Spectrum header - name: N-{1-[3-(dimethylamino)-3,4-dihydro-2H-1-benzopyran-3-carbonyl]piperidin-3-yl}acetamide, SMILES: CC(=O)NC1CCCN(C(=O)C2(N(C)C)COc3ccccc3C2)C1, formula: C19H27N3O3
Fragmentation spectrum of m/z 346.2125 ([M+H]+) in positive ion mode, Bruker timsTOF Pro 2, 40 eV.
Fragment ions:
131.0495	236	C9H7O+
133.0641	29	C9H9O+
148.1125	59	C10H14N+
160.0759	34	C10H10NO+
161.0836	69	C10H11NO+
174.0918	31	C11H12NO+
176.1074	999	C11H14NO+
